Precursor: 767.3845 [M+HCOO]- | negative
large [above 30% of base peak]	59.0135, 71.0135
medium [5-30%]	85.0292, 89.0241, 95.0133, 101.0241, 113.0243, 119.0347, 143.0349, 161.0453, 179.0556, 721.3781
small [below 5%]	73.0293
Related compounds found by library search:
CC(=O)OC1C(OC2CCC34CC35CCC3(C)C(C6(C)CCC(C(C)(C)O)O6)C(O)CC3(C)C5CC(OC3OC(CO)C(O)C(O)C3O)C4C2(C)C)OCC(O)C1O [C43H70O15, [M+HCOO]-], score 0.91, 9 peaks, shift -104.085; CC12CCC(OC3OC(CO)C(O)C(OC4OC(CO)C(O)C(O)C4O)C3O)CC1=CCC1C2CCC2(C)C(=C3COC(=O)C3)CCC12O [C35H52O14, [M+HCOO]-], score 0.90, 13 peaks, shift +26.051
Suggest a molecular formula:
C38H58O13
Determine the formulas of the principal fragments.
721.3781 C38H57O13-, 179.0556 C6H11O6-, 161.0453 C6H9O5-, 119.0347 C4H7O4-, 101.0241 C4H5O3-, 89.0241 C3H5O3-, 71.0135 C3H3O2-, 59.0135 C2H3O2-
Molecule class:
Triterpenoids
Q: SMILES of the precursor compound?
CC(=O)OC1C(O)CC2(C)C(CCC3(C)C2CC=C2C4C5(CCC(COC6OC(CO)C(O)C(O)C6O)(OC5=O)C4(C)O)C(O)CC23C)C1(C)C
Which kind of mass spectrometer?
Orbitrap ID-X
Collision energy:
stepped or merged NCE 15/20/60
